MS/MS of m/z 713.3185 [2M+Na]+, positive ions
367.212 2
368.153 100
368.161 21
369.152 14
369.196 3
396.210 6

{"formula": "C19H21F2N3O", "instrument": "Bruker timsTOF Pro 2", "collision_energy": "40 eV", "ccs": "275.4"}
